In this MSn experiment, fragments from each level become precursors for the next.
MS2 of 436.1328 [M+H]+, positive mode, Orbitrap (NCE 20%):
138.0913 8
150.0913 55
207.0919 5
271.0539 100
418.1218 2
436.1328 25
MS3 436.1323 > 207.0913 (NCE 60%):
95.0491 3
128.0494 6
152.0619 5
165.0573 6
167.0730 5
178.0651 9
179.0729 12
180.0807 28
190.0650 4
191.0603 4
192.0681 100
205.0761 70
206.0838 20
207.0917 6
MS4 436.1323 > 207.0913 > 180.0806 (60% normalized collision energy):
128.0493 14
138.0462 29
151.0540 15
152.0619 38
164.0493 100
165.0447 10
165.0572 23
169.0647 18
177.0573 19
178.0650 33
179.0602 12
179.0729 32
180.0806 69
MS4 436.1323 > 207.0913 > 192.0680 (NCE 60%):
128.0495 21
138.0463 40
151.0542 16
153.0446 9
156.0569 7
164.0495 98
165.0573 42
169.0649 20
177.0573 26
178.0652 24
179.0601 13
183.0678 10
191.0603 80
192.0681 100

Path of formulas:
C23H22N3O4S+ -(C9H11NO4S)-> C14H11N2+ -(CHN)-> C13H10N+
C23H22N3O4S+ -(C9H11NO4S)-> C14H11N2+ -(CH3)-> C13H8N2+
formula	C23H21N3O4S
smiles	COc1ccc(C)cc1NC(=O)CN1N=C(c2ccccc2)c2ccccc2S1(=O)=O
